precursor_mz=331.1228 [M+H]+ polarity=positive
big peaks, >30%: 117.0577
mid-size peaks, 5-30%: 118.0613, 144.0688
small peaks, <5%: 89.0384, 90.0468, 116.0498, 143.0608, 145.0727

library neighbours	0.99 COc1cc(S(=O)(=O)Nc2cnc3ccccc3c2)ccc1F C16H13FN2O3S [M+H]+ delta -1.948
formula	C16H18N4O2S
smiles	CCC(C)n1cnc(S(=O)(=O)Nc2ccc3ncccc3c2)c1
instrument	Bruker timsTOF Pro 2
collision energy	60 eV
ccs	184.4
